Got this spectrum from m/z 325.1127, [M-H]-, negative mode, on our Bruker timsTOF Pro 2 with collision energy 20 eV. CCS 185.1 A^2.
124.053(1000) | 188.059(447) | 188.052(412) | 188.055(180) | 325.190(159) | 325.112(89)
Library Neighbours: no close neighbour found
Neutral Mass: 326.1201
Formula: C17H18N4OS
Fragments: 188.055 C11H10NS-; 124.053 C5H6N3O-
Smiles: Cc1sc(CCNC(=O)Cn2ccnc2)nc1-c1ccccc1
